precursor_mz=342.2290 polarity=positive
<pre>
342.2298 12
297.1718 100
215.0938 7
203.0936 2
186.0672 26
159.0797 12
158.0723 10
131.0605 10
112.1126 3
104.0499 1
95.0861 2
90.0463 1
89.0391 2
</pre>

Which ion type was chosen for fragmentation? [M+H]+. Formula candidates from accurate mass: C19H27N5O (+0.5 ppm), C18H32ClN3O (-4.9 ppm), C12H32N5O4P (+7.4 ppm); 19 CHNOPSFCl formulas within 10 ppm. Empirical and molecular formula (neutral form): C19H27N5O. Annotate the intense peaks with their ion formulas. 297.1718 C17H21N4O+; 215.0938 C11H11N4O+; 186.0672 C10H8N3O+; 159.0797 C11H11O+; 158.0723 C9H8N3+; 112.1126 C7H14N+. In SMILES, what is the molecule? CCC1(N(C)C)CCN(C(=O)Cc2ccc(-n3cnnc3)cc2)CC1. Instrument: Bruker timsTOF Pro 2. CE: stepped 20/40/60 eV. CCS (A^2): 186.9.
